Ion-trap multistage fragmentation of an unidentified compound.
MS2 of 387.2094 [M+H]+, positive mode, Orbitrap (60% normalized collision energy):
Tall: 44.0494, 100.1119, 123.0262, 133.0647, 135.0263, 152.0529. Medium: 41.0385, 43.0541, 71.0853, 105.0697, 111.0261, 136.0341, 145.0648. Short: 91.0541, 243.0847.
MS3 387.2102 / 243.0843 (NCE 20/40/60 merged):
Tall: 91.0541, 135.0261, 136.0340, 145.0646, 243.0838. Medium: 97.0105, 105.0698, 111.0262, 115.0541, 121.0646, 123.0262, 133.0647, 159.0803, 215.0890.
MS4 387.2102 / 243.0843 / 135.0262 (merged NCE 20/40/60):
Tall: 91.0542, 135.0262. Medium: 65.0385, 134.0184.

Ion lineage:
C22H31N2O2S+, minus C7H16N2O gives C15H15OS+, minus C7H8O gives C8H7S+
Formula: C22H30N2O2S
Class: Carboxylic acids and derivatives / Amino acids, peptides, and analogues
Name: RU-SKI 43
Smiles: CCC(C)CNCC(=O)N1CCc2sccc2C1COc1cccc(C)c1
